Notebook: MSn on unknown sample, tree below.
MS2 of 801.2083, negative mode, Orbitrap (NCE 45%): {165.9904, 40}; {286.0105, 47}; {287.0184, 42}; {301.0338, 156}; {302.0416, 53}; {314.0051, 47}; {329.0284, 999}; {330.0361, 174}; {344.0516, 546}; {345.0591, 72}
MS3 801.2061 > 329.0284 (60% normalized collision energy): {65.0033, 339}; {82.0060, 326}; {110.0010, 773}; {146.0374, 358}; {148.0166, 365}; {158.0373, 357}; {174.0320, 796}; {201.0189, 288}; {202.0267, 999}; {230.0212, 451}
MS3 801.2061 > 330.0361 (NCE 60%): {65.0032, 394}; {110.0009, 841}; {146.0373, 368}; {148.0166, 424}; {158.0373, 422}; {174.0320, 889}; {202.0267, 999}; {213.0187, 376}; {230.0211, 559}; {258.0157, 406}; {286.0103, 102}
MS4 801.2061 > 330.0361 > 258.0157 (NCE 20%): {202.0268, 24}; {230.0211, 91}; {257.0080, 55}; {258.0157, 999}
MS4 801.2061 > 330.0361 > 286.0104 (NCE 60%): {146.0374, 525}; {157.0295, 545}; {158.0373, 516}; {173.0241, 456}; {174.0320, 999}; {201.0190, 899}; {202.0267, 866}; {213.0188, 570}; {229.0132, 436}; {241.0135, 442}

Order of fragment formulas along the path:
C34H41O22- -(C18H32O14)-> C16H9O8-
C34H41O22- -(C18H31O14)-> C16H10O8- -(C2H4O)-> C14H6O7-
Which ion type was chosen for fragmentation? [M-H]-
Which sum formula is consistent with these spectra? C34H42O22
Which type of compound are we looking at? Flavonoid glycosides
Putative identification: 3-O-[b-D-Apiofuranosyl-(1-2)-[b-D-glucopyranosyl-(
Canonical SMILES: COc1cc(-c2oc3cc(O)c(OC)c(O)c3c(=O)c2OC2OC(COC3OC(CO)C(O)C(O)C3O)C(O)C(O)C2OC2OCC(O)(CO)C2O)ccc1O
Taxa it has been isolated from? Spinacia oleracea
